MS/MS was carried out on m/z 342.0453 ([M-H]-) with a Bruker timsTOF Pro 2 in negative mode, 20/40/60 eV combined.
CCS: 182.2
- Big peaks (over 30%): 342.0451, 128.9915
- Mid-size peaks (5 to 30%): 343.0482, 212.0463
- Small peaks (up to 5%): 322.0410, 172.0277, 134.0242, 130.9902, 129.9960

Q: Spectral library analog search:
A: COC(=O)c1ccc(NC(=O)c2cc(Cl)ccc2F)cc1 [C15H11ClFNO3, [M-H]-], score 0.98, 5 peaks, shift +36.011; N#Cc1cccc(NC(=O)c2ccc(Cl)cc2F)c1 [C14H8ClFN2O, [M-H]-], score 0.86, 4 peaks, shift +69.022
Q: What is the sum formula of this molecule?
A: C17H11ClFN3O2
Q: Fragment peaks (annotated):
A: 212.0463 C11H6N3O2-; 128.9915 C6H3ClF-
Q: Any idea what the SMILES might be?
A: O=C(Nc1cccc(Oc2cnccn2)c1)c1cc(Cl)ccc1F
